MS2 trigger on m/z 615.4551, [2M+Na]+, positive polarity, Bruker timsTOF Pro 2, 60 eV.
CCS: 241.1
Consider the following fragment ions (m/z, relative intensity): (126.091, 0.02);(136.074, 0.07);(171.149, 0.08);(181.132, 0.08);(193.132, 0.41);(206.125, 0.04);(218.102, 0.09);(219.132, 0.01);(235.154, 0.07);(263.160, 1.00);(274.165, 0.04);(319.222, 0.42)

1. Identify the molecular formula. C14H28N6O
2. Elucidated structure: CN(C)CC1(O)CCCN(Cc2nnnn2C(C)(C)C)C1
